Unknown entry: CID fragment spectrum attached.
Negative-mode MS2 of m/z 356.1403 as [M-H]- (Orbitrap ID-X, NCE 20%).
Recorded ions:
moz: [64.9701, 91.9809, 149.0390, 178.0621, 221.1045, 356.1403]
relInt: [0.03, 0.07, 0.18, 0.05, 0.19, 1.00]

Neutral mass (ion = [M-H]-): 356.1403 + 1.0073 = 357.1476 Da.
Q: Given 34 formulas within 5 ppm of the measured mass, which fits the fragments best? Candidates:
C12H17F2N9O2 +0.7 ppm, 81%
C14H23N5O4S +1.4 ppm, 100%
C9H24ClN9O2S +3.8 ppm, 90%
Best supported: C14H23N5O4S, mass error +1.4 ppm, RDBE 6.
My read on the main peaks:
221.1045 C10H13N4O2-, loss of C4H9NO2S
178.0621 C8H8N3O2-, loss of C6H14N2O2S
149.0390 C4H9N2O2S-, loss of C10H13N3O2
91.9809 CH2NO2S-, loss of C13H20N4O2
Fragments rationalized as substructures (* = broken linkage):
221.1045 *NC1CCN(c2cc(=O)n(C)c(=O)n2C)C1
149.0390 *NS(=O)(=O)N1CCCC1
Hence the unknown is Cn1c(N2CCC(NS(=O)(=O)N3CCCC3)C2)cc(=O)n(C)c1=O, corresponding to C14H23N5O4S.
